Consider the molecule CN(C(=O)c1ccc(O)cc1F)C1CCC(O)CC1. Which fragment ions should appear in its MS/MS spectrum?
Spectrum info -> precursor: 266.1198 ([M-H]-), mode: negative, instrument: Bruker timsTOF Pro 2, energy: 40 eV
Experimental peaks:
90.012 / 59
110.017 / 1000 [C6H3FO-]
111.025 / 665 [C6H4FO-]
138.012 / 202 [C7H3FO2-]
146.025 / 39 [C8H4NO2-]
147.032 / 21 [C8H5NO2-]
148.041 / 38
166.032 / 56 [C8H5FNO2-]
168.047 / 279 [C8H7FNO2-]
266.121 / 377 [C14H17FNO3-]
CCS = 165.9
